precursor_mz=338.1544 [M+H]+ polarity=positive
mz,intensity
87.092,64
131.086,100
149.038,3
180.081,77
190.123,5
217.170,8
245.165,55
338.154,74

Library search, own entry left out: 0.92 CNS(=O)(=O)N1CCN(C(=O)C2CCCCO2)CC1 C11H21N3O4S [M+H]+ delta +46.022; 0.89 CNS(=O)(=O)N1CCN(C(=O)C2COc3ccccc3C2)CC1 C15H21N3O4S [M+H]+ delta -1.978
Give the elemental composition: C16H23N3O3S
Precursor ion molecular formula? C16H24N3O3S+
Label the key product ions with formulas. 245.165 C15H21N2O+, 217.170 C14H21N2+, 190.123 C12H16NO+, 180.081 C13H10N+, 131.086 C10H11+, 87.092 C4H11N2+
functional_groups: amide; sulfonamide; benzene ring; piperazine
Enter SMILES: CNS(=O)(=O)N1CCN(C(=O)Cc2ccc3c(c2)CCC3)CC1
MS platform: Bruker timsTOF Pro 2
Energy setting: 20 eV
Collision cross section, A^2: 181.1
